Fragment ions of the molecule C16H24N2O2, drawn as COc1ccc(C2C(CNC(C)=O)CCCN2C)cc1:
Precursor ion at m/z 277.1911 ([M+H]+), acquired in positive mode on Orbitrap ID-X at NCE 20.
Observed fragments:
84.0805 0.05 <C5H10N+>, 121.0648 0.10 <C8H9O+>, 134.0598 0.08 <C8H8NO+>,
138.0915 0.06 <C8H12NO+>, 151.0864 0.02 <C8H11N2O+>, 161.0962 0.10 <C11H13O+>,
187.1119 0.29 <C13H15O+>, 204.1386 0.93 <C13H18NO+>, 206.1541 0.07 <C13H20NO+>,
217.1342 0.10 <C13H17N2O+>, 218.1543 0.17 <C14H20NO+>, 231.1495 0.04 <C14H19N2O+>,
246.1492 1.00 <C15H20NO2+>, 277.1918 0.56 <C16H25N2O2+>
